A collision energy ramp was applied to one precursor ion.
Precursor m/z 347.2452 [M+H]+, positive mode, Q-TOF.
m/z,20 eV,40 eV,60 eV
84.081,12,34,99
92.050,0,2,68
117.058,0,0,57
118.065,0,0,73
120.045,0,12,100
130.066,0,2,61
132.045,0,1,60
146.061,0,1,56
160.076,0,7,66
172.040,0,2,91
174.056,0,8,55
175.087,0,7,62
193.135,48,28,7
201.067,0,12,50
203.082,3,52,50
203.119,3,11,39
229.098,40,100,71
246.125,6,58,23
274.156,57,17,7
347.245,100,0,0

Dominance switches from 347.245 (C19H31N4O2+) to 120.045 (C7H6NO+) across the collision energy range.
Can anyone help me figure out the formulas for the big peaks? 274.156 C15H20N3O2+, 246.125 C13H16N3O2+, 229.098 C13H13N2O2+, 203.119 C12H15N2O+, 193.135 C11H17N2O+, 175.087 C10H11N2O+, 160.076 C10H10NO+, 146.061 C9H8NO+
Candidate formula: C19H30N4O2
2D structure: CCNC(=O)N1CCC(Nc2cccc(C(=O)N(CC)CC)c2)CC1
